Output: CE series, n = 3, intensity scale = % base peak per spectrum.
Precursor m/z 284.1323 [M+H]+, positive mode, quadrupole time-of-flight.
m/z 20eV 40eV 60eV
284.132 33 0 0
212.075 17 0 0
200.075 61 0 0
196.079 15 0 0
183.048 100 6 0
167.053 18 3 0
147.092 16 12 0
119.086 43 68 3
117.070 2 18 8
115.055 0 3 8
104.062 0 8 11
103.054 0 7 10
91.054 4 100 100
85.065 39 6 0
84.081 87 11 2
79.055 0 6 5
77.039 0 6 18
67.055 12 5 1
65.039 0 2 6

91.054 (C7H7+) becomes the base peak at high energy, while 183.048 (C9H11O2S+) holds that role at low energy.
fragments: 212.075 C10H14NO2S+, 200.075 C9H14NO2S+, 196.079 C10H14NOS+, 183.048 C9H11O2S+, 167.053 C9H11OS+, 119.086 C9H11+, 117.070 C9H9+, 104.062 C8H8+
formula: C14H21NO3S
smiles: CC(C)c1ccc(S(=O)(=O)NCC2CCCO2)cc1
